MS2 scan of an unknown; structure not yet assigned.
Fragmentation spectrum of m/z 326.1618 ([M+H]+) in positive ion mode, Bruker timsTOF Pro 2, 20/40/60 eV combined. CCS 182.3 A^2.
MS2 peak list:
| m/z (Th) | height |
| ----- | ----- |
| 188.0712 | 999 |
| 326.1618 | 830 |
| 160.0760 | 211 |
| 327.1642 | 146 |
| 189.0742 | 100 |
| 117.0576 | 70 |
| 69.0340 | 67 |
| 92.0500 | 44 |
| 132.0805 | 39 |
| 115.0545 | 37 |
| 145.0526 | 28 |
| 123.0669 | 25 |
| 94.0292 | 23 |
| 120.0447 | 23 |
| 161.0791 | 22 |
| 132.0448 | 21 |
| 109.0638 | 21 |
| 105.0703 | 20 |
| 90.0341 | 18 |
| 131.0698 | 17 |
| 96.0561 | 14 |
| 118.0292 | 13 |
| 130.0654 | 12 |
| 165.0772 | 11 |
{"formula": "C17H19N5O2", "rdbe": "11", "smiles": "CN(C)c1ncncc1NC(=O)c1cccc(NC(=O)C2CC2)c1"}
